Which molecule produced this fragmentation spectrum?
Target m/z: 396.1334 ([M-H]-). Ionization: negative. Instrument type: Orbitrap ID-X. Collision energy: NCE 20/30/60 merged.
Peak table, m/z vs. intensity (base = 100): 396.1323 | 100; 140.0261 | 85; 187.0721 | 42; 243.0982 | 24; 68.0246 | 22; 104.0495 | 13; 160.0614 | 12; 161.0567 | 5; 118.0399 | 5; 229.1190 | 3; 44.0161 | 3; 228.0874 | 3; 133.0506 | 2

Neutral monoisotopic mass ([M-H]-): 396.1334 + 1.0073 = 397.1407 Da
formula_candidates=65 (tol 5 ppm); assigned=C19H20ClN7O; error=-2.8 ppm; rdbe=13
Formulas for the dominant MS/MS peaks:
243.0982 C11H11N6O-, loss of C8H8ClN
187.0721 C8H7N6-, loss of C11H12ClNO
161.0567 C6H5N6-, loss of C13H14ClNO
160.0614 C7H6N5-, loss of C12H13ClN2O
118.0399 C6H4N3-, loss of C13H15ClN4O
104.0495 C7H6N-, loss of C12H13ClN6O
68.0246 C2H2N3-, loss of C17H17ClN4O
Record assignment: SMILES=Cc1ccc(NC(=O)C2CCCN(c3ccc(-n4cncn4)nn3)C2)c(Cl)c1; formula=C19H20ClN7O
